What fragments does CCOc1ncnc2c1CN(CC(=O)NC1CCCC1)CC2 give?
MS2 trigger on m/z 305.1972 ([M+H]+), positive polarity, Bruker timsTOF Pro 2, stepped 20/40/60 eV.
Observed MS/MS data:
123.0557 | 0.37 = C6H7N2O+ / 151.0869 | 0.38 = C8H11N2O+ / 163.0867 | 0.09 = C9H11N2O+ / 164.0823 | 0.37 = C8H10N3O+ / 192.1136 | 1.00 = C10H14N3O+ / 305.1975 | 0.77 = C16H25N4O2+
